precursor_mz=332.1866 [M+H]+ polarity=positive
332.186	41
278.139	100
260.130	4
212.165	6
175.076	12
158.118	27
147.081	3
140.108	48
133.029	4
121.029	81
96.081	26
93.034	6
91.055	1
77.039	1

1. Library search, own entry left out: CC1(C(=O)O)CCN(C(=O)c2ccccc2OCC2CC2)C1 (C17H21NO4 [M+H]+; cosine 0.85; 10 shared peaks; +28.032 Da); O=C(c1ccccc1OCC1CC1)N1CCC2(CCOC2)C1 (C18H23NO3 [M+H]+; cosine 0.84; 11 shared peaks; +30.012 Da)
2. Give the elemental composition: C19H25NO4
3. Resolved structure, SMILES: O=C(O)CCC1CCCN(C(=O)c2ccccc2OCC2CC2)C1
4. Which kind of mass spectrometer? Bruker timsTOF Pro 2
5. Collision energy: stepped 20/40/60 eV
6. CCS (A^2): 177.6
